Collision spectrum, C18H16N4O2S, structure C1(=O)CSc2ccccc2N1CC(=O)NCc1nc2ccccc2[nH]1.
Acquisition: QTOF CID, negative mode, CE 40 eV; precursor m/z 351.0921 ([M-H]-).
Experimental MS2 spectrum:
mz: 117.046 124.022 130.053 134.006 136.021 144.056 146.072 164.018 203.029
Abund: 0.15 0.03 0.08 0.06 0.04 0.03 1.00 0.10 0.02
label: [C7H5N2-] [C6H6NS-] [C8H6N2-] [C7H4NS-] [C7H6NS-] [C8H6N3-] [C8H8N3-] [C8H6NOS-] [C10H7N2OS-]
